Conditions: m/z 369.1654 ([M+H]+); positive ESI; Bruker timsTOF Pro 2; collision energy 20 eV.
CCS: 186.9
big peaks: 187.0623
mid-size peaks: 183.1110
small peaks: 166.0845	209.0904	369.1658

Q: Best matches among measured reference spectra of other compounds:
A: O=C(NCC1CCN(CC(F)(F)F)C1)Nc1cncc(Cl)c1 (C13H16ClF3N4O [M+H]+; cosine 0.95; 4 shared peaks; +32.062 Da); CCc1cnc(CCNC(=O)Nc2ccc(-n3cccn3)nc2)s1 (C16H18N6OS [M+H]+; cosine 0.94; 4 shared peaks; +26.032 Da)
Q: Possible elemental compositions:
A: C18H23ClF2N4 (+0.5 ppm), C14H24F3N4O2P (-2.1 ppm), C16H19F3N6O (+2.4 ppm); 79 CHNOPSFCl formulas within 10 ppm
Q: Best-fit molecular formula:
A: C16H19F3N6O
Q: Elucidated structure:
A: O=C(NCC1CCN(CC(F)(F)F)C1)Nc1ccc(-n2cccn2)nc1
